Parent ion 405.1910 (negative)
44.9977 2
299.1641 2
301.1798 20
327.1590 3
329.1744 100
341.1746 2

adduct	[M+HCOO]-
neutral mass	360.1937
formula	C21H28O5
fragments	329.1744 C20H25O4-, 327.1590 C20H23O4-, 301.1798 C19H25O3-
class	Steroids and steroid derivatives / Hydroxysteroids
np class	Terpenoids / Steroids / Pregnane steroids
groups	ketone, alcohol, steroid-type tetracycle
smiles	CC12CCC(=O)C=C1CCC1C2C(=O)CC2(C)C1CCC2(O)C(=O)CO
name	cortisone
reported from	Homo sapiens
instrument	Orbitrap ID-X
collision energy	NCE 20
